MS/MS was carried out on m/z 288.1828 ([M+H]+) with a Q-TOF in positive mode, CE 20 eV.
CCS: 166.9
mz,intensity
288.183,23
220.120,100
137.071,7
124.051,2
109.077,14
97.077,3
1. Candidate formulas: C12H22FN5O2 (-0.8 ppm), C13H26N3O2P (-2.6 ppm), C15H21N5O (+3.2 ppm); 10 CHNOPSFCl formulas within 10 ppm
2. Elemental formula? C15H21N5O
3. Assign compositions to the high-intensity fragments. 220.120 C10H14N5O+, 137.071 C7H9N2O+, 109.077 C6H9N2+
4. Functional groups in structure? amide; pyrazole
5. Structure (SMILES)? Cc1cc(C)n(CC(=O)Nc2ccnn2C2CCCC2)n1
6. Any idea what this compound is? N-(1-cyclopentyl-1H-pyrazol-5-yl)-2-(3,5-dimethyl-1H-pyrazol-1-yl)acetamide
